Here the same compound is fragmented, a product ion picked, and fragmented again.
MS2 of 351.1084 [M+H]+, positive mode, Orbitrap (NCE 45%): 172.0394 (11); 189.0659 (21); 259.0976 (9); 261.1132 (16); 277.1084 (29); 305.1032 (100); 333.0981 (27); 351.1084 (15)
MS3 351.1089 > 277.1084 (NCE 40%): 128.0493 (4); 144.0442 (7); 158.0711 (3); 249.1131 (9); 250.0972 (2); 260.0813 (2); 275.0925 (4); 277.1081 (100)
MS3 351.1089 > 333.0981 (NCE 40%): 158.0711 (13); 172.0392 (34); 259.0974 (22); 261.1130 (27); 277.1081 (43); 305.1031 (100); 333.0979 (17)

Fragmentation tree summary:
C18H15N4O4+ -(C2H2O3)-> C16H13N4O+
C18H15N4O4+ -(H2O)-> C18H13N4O3+
Formula: C18H14N4O4
Smiles: O=C(O)c1cccc(Nc2ccnc(Nc3cccc(C(=O)O)c3)n2)c1
